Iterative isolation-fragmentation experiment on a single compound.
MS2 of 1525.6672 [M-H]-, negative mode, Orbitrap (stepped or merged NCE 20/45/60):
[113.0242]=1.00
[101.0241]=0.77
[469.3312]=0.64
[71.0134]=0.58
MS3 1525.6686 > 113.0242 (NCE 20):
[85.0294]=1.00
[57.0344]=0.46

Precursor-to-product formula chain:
C70H109O36- -(C65H104O33)-> C5H5O3-
Question: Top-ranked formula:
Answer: C70H110O36
Question: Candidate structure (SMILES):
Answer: CC1OC(OC2C(O)C(OC(=O)C34CCC(C)(C)CC3C3=CCC5C6(C)CCC(OC7OC(C(=O)O)C(O)C(OC8OCC(O)C(O)C8O)C7OC7OC(CO)C(O)C(O)C7O)C(C)(C=O)C6CCC5(C)C3(C)CC4O)OC(C)C2OC2OC(C)C(OC3OCC(O)C(O)C3O)C(O)C2O)C(O)C(O)C1O
